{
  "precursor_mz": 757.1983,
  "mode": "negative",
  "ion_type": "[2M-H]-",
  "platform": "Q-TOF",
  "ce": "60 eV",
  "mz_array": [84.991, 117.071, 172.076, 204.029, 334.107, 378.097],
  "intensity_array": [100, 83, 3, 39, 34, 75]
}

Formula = C19H16F3NO4
Precursor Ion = C38H31F6N2O8-
Fragments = 172.076 C11H10NO-, 117.071 C9H9-, 84.991 CF3O-
Rdbe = 11
Groups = carboxylic acid; amide; benzene ring; pyrrolidine; trifluoromethyl
Smiles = O=C(O)C1CN(C(=O)c2ccccc2OC(F)(F)F)CC1c1ccccc1
Name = rac-(3R,4R)-4-phenyl-1-[2-(trifluoromethoxy)benzoyl]pyrrolidine-3-carboxylic acid
